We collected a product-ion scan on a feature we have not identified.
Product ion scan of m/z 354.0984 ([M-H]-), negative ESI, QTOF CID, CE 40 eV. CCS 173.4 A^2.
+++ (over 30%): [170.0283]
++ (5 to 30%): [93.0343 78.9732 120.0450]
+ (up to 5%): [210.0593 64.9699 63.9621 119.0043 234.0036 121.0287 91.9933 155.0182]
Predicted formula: C17H19F2NO3S
Which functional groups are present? sulfonamide, benzene ring
Structure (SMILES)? CCC(NS(=O)(=O)Cc1ccccc1)c1ccccc1OC(F)F
